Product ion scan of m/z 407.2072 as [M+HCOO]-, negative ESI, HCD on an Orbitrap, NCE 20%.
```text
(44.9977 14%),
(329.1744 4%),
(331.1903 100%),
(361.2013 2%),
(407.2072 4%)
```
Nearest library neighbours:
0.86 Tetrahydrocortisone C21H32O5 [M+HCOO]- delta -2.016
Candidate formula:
C21H30O5
Label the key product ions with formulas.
331.1903 C20H27O4-, 329.1744 C20H25O4-
Classification:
Lipids and lipid-like molecules > Steroids and steroid derivatives > Hydroxysteroids
Biosynthetic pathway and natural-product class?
Terpenoids / Steroids
Inferred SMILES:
CC12CCC(=O)C=C1CCC1C2C(O)CC2(C)C1CCC2(O)C(=O)CO
What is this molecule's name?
hydrocortisone
Exam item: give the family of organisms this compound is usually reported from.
Hominidae
